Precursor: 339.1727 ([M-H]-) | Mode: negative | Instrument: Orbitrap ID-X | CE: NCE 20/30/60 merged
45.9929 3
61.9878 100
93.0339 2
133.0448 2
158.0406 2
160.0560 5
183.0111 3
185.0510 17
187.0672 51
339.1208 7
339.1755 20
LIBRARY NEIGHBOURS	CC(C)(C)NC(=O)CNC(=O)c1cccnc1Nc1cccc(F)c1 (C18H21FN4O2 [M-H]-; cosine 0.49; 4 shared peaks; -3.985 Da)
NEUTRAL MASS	340.1812
FORMULA	C18H21FN6
SMILES	CCn1nc(C)c(CN2CCc3[nH]cnc3C2c2ccc(F)cc2)n1
